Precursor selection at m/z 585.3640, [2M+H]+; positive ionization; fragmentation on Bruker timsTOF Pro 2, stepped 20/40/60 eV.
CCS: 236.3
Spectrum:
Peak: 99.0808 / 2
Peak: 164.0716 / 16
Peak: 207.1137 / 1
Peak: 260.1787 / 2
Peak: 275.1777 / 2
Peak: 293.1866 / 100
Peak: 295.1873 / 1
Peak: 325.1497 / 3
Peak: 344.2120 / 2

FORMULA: C16H24N2O3
FRAGMENTS: 293.1866 C16H25N2O3+, 164.0716 C9H10NO2+
SMILES: CC(C)c1cc(C(=O)N(C)CC2CCCOC2)cc(O)n1
